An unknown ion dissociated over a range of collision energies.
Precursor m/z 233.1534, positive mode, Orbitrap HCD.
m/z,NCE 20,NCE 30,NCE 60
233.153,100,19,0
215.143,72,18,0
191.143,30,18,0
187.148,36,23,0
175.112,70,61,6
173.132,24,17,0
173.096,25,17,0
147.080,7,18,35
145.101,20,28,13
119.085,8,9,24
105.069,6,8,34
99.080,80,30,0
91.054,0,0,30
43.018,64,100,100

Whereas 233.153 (C15H21O2+) is the most intense fragment under gentle conditions, 43.018 (C2H3O+) prevails under harsh ones.
adduct	[M+H-H2O]+
fragments	215.143 C15H19O+; 191.143 C13H19O+; 187.148 C14H19+; 175.112 C12H15O+; 173.132 C13H17+; 173.096 C12H13O+; 147.080 C10H11O+; 145.101 C11H13+
formula	C15H22O3
np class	Terpenoids > Sesquiterpenoids
smiles	CC1=CC(=O)C(=C(C)C)CC2(O)C1CCC2(C)O
name	Procurcumadiol
